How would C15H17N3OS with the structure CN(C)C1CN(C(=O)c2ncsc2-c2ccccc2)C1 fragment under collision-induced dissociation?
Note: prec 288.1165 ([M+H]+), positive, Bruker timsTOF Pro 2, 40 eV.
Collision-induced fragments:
m/z | Relative intensity
--- | ---
84.081 | 20
85.078 | 4
89.039 | 6
100.100 | 3
116.050 | 2
133.011 | 29
160.022 | 12
161.006 | 6
188.017 | 100
